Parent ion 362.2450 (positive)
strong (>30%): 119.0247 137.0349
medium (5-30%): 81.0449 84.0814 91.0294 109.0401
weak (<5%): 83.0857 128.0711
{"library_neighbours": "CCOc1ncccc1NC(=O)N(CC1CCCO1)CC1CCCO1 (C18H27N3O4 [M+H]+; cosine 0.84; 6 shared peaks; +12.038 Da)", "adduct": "[M+H]+", "neutral_mass": "361.2365", "formula": "C20H31N3O3", "diagnostic_ions": "84.0814 = tetrahydropyridinium (piperidine type)", "smiles": "CC(C)Oc1ncccc1NC(=O)N1CCC(OCC2CCCC2)CC1", "instrument": "Bruker timsTOF Pro 2", "collision_energy": "60 eV", "ccs": "201.7"}
